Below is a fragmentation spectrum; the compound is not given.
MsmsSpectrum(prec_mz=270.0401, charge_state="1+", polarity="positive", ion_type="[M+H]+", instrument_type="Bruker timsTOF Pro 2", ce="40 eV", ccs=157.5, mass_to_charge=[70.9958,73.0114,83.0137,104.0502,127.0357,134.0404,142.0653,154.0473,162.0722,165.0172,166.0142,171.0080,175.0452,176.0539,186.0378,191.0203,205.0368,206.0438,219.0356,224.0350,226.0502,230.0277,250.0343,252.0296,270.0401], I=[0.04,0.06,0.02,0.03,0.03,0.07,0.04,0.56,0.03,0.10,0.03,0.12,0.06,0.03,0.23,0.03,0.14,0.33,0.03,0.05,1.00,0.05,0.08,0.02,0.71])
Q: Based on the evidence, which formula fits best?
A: C12H9F2NO2S
Q: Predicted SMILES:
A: Cc1nc(-c2ccc(C(F)F)cc2)sc1C(=O)O
